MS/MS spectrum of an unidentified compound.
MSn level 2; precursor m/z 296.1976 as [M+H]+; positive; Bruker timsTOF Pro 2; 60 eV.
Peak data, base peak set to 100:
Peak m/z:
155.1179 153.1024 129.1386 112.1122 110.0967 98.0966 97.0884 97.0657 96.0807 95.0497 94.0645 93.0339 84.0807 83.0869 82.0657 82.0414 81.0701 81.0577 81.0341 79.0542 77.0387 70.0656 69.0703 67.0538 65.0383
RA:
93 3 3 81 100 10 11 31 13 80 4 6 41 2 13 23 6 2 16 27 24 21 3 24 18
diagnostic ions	84.0807 = tetrahydropyridinium (piperidine type)
formula	C15H25N3O3
name	3-[1-(furan-2-yl)-2-methoxyethyl]-1-[(1-methylpiperidin-3-yl)methyl]urea
smiles	COCC(NC(=O)NCC1CCCN(C)C1)c1ccco1
